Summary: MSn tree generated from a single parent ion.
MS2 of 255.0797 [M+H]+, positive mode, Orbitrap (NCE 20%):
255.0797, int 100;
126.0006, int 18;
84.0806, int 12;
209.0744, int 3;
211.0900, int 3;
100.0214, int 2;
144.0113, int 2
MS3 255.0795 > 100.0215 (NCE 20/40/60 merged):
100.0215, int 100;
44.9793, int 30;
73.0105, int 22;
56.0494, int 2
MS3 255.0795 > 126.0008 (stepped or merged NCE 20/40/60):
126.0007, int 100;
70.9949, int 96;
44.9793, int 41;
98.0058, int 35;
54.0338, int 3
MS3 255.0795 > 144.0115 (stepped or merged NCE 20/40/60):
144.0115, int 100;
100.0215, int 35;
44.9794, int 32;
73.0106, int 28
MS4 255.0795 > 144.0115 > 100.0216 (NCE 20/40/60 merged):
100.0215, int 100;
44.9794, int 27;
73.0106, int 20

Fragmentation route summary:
C11H15N2O3S+ -(C7H9NO3)-> C4H6NS+
C11H15N2O3S+ -(C6H11NO2)-> C5H4NOS+
Proposed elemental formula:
C11H14N2O3S
Output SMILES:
Cc1ncsc1C(=O)N1CCCCC1C(=O)O
